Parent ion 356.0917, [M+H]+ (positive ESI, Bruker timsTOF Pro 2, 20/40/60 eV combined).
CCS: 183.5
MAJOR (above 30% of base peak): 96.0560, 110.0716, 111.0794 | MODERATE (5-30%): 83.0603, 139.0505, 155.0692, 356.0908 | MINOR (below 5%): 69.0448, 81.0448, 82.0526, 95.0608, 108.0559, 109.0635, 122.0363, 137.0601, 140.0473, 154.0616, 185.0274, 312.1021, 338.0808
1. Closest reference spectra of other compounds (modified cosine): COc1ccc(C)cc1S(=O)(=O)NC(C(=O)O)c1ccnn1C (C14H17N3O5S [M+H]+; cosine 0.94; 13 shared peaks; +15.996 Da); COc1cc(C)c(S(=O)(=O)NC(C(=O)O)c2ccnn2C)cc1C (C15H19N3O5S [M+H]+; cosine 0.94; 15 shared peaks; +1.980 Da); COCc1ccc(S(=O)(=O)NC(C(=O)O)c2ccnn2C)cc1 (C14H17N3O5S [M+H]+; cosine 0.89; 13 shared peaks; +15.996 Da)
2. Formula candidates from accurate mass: C10H13F4N7OS (+1.6 ppm), C14H17N3O6S (+1.7 ppm), C12H19F2N3O3S2 (+2.3 ppm); 114 CHNOPSFCl formulas within 10 ppm
3. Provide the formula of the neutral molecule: C14H17N3O6S
4. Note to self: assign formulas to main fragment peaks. 139.0505 C6H7N2O2+, 111.0794 C7H11O+, 110.0716 C5H8N3+, 96.0560 C4H6N3+, 83.0603 C4H7N2+
5. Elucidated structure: c1(OC)cc(OC)cc(S(=O)(=O)NC(C(=O)O)c2ccnn2C)c1
